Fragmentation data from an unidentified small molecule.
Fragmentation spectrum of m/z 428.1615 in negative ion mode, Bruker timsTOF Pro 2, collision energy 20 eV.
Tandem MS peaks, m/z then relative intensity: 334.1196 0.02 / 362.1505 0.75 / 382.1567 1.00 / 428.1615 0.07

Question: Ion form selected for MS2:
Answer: [M+HCOO]-
Question: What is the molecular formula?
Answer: C21H22FN3O3
Question: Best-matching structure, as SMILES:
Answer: C(=O)(NC1CC1)c1cccc(CNC(=O)CN2CCOc3cccc(F)c32)c1
Question: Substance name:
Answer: N-cyclopropyl-3-{[2-(5-fluoro-3,4-dihydro-2H-1,4-benzoxazin-4-yl)acetamido]methyl}benzamide
